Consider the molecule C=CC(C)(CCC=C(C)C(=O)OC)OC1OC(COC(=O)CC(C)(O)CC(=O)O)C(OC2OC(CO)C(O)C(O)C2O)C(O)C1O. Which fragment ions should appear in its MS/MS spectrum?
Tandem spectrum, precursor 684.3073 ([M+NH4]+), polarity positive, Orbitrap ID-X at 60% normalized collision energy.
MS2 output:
# Large (30-100%)
103.039 / 127.039 / 85.028 / 99.044 / 121.101 / 93.070 / 97.028
# Medium (5-30%)
109.028 / 81.033 / 69.033 / 43.018 / 145.049 / 91.054 / 105.070 / 53.038 / 73.028
